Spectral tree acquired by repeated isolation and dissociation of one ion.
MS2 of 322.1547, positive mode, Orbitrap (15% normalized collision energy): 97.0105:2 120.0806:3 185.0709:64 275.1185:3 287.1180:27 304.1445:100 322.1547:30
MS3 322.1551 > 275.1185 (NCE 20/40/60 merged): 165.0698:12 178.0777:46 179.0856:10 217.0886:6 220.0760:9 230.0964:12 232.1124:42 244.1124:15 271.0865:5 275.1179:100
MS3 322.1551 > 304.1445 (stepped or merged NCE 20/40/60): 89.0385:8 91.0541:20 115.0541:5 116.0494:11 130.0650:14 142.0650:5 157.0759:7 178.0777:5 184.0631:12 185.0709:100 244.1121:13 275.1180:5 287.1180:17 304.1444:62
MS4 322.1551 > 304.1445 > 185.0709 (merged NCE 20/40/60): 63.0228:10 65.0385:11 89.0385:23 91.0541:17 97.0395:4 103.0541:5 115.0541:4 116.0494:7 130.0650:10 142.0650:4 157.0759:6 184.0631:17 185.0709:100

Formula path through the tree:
C19H20N3O2+ -(CH5NO)-> C18H15N2O+
C19H20N3O2+ -(H2O)-> C19H18N3O+ -(C8H9N)-> C11H9N2O+
What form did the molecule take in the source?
[M+H]+
Formula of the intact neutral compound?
C19H19N3O2
Which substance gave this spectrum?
1-phenyl-2-{[3-(2-pyrimidinyloxy)benzyl]amino}ethanol
Structure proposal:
OC(CNCc1cccc(Oc2ncccn2)c1)c1ccccc1
